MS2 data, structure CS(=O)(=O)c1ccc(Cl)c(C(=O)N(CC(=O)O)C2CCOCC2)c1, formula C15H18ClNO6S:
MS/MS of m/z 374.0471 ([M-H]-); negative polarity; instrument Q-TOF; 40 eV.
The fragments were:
146.025, 35
188.979, 24 (C7H6ClO2S-)
193.991, 54 (C8H4NO3S-)
209.015, 100
215.096, 46 (C13H13NO2-)
227.952, 9 (C8H3ClNO3S-)
279.061, 10
328.044, 17 (C14H15ClNO4S-)
